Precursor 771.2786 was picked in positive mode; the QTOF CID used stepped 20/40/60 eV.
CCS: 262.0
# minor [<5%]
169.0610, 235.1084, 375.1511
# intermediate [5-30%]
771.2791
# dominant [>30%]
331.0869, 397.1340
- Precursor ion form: [2M+Na]+
- Formula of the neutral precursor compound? C20H20F2N2O3
- SMILES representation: N(C)(C(=O)CN1C(=O)C2C3C=CC(C3)C2C1=O)C(C)c1ccc(F)c(F)c1
- What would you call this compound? N-[1-(3,4-difluorophenyl)ethyl]-2-{3,5-dioxo-4-azatricyclo[5.2.1.0,2,6]dec-8-en-4-yl}-N-methylacetamide
